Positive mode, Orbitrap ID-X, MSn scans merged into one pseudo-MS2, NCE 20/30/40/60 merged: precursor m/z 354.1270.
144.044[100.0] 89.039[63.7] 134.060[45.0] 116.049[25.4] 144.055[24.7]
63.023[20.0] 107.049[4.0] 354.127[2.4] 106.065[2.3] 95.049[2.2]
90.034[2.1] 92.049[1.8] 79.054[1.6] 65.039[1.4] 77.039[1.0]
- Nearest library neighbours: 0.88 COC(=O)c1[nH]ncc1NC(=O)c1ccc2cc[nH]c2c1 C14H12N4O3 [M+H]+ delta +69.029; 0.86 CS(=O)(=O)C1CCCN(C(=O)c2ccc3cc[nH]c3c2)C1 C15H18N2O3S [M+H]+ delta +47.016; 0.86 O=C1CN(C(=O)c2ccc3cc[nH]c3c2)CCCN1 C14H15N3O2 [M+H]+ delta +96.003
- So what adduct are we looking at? [M+H]+
- So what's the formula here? C19H19N3O2S
- Precursor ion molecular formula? C19H20N3O2S+
- Which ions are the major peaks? 144.044 C9H6NO+, 116.049 C8H6N+
- SMILES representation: O=C(Cc1ccsc1)NC1CCN(C(=O)c2ccc3cc[nH]c3c2)C1
